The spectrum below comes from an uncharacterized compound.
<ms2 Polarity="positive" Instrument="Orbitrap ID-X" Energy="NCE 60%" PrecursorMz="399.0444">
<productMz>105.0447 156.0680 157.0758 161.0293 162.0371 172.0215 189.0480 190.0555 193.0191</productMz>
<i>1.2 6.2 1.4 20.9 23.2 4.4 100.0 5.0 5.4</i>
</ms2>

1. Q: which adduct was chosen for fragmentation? [M+H]+
2. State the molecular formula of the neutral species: C17H13F3N2O2S2
3. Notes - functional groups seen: sulfonamide, benzene ring, pyridine, thiophene, trifluoromethyl
4. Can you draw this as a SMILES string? O=S(=O)(NCc1ccnc(-c2ccsc2)c1)c1ccccc1C(F)(F)F
